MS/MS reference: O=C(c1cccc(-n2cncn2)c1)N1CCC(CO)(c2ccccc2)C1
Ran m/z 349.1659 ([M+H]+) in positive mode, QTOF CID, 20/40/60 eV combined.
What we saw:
high, above 30% of base peak	144.056, 172.051, 349.166
mid, 5-30%	90.034, 117.045, 145.050, 201.077, 331.155
low, below 5%	91.054, 143.086, 160.112
